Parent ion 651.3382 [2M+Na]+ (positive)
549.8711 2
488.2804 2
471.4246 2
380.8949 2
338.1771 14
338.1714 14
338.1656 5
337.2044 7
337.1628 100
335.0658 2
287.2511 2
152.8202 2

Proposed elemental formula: C17H22N4O2. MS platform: Bruker timsTOF Pro 2. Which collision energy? 60 eV. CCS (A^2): 252.3.
